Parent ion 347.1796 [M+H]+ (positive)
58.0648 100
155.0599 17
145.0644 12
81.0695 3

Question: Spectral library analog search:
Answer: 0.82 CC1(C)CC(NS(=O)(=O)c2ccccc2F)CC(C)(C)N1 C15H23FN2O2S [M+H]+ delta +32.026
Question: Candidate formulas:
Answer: C12H26N8S2 (+0.4 ppm), C10H28FN6O2PS (+2.1 ppm), C19H26N2O2S (+2.4 ppm), C9H27FN8OS2 (-2.9 ppm), C11H22F4N6O2 (-4.9 ppm); 29 CHNOPSFCl formulas within 5 ppm
Question: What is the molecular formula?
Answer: C19H26N2O2S
Question: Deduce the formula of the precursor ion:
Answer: C19H27N2O2S+
Question: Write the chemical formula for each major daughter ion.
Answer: 81.0695 C6H9+, 58.0648 C3H8N+
Question: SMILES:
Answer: CC1(C)CC(NS(=O)(=O)c2cccc3ccccc23)CC(C)(C)N1
Question: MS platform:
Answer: Orbitrap ID-X
Question: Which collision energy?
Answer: NCE 60
